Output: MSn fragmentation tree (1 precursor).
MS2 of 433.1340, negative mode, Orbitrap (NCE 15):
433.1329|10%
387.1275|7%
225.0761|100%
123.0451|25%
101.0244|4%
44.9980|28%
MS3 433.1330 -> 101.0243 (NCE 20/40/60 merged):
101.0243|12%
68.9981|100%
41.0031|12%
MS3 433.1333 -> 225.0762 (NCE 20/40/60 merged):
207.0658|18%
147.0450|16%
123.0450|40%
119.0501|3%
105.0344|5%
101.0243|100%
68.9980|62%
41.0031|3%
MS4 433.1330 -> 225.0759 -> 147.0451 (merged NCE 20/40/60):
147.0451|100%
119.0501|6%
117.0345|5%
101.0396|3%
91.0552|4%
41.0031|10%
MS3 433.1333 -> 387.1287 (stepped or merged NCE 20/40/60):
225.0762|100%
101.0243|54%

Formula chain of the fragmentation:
C18H25O12- -(C14H20O9)-> C4H5O3-
C18H25O12- -(C7H12O7)-> C11H13O5- -(C2H6O3)-> C9H7O2-
C18H25O12- -(CH2O2)-> C17H23O10-
- In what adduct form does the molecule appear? [M+HCOO]-
- What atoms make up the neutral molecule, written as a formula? C17H24O10
- Which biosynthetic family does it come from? Terpenoids > Monoterpenoids
- SMILES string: COC(=O)C1=COC(OC2OC(CO)C(O)C(O)C2O)C2C(CO)=CCC12
- Compound: Geniposide
- Top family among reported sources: Rubiaceae
